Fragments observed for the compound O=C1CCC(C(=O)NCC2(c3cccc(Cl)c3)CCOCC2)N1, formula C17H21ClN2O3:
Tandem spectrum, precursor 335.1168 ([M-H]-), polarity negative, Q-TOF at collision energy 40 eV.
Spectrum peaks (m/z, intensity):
195.0577 <100> = C11H12ClO- / 139.0516 <34> = C6H7N2O2- / 159.0812 <23> = C11H11O- / 335.1168 <12> = C17H20ClN2O3- / 82.0296 <10> = C4H4NO- / 165.0489 <8> = C10H10Cl- / 141.0657 <7> = C6H9N2O2- / 112.0400 <2> = C5H6NO2-.
Ion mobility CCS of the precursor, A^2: 183.0
